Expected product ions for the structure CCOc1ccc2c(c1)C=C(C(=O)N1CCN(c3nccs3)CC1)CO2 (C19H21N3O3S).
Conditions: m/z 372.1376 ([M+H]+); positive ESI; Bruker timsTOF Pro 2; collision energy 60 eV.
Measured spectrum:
big peaks, > 30 %:
147.0446 [C9H7O2+]
mid-size peaks, 5–30 %:
91.0549 [C7H7+] 119.0497 [C8H7O+] 131.0496 [C9H7O+] 175.0759 [C11H11O2+]
small peaks, ≤ 5 %:
103.0548 [C8H7+] 118.0420
